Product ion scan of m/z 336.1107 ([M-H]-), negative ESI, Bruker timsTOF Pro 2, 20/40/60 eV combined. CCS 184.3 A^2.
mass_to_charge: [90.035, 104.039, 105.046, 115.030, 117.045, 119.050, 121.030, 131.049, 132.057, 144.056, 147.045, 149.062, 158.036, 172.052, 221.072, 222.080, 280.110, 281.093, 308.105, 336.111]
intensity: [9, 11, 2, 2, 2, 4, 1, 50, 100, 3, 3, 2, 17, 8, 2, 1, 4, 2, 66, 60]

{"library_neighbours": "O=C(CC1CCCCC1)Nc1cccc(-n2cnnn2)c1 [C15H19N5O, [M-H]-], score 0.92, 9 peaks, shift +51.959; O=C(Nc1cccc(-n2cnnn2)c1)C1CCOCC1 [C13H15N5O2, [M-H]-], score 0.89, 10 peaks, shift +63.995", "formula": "C17H15N5O3", "rdbe": "13", "groups": "amide, benzene ring", "smiles": "O=C(CCc1ccc2c(c1)OCO2)Nc1cccc(-n2cnnn2)c1"}
